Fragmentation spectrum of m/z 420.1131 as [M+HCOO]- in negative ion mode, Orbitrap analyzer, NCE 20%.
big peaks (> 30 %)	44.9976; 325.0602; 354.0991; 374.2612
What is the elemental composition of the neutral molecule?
C19H19ClFN3O2
Assigned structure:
CCOc1cc2ncnc(NCc3c(F)cccc3Cl)c2cc1OCC
